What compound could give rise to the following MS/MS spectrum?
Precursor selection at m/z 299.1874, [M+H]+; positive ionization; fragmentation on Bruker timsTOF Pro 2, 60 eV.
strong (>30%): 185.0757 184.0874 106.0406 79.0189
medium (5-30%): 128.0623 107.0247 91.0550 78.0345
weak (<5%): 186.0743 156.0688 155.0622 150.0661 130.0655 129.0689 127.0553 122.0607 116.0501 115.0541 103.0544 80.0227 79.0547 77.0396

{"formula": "C17H22N4O", "rdbe": "9", "smiles": "C1CNC(C)(C)CN1C(=O)c1cc(Cc2ccccc2)n[nH]1"}
